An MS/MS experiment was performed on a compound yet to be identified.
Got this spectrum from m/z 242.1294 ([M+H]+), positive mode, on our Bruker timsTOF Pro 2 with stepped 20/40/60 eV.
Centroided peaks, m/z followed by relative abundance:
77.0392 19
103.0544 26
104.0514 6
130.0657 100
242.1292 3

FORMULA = C14H15N3O
SMILES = Cc1cc(CNCc2ccc(C#N)c(C)c2)on1
